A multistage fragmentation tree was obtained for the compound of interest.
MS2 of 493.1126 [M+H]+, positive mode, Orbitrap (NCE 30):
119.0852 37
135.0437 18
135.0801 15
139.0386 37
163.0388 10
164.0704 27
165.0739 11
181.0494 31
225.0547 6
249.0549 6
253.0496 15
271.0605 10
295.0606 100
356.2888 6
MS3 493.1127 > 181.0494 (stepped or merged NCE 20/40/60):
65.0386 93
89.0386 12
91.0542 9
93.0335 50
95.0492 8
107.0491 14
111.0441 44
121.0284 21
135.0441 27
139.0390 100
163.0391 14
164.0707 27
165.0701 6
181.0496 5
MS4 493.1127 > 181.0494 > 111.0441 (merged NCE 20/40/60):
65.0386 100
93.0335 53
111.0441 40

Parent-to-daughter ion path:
C26H21O10+ -(C17H12O6)-> C9H9O4+ -(C3H2O2)-> C6H7O2+
MolecularFormula: C26H20O10. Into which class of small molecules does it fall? 2-arylbenzofuran flavonoids. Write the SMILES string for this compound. O=C(C=Cc1ccc(O)c2oc(-c3ccc(O)c(O)c3)cc12)OC(Cc1ccc(O)c(O)c1)C(=O)O. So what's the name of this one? Salvianolic acid C. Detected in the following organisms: Salvia miltiorrhiza, Salvia prionitis, Salvia cavaleriei, Salvia officinalis, among others.
